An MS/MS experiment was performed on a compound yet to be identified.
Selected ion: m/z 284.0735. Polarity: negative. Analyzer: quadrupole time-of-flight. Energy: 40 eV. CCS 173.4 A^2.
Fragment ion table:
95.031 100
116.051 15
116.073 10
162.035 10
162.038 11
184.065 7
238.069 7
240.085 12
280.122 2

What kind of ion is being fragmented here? [M-H]-
What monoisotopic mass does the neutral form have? 285.0801
Determine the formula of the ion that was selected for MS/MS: C16H11FNO3-
Fragment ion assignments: 240.085 C15H11FNO-, 116.051 C8H6N-, 95.031 C6H4F-
Which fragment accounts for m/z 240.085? C15H11FNO-
What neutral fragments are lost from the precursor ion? CO2 (carbon dioxide) to 240.085
What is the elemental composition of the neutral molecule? C16H12FNO3
Equivalents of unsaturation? 11
Q: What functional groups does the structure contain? carboxylic acid, amide, benzene ring, aryl fluoride
Propose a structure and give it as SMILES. O=C(O)c1ccc2c(c1)CCN2C(=O)c1cccc(F)c1
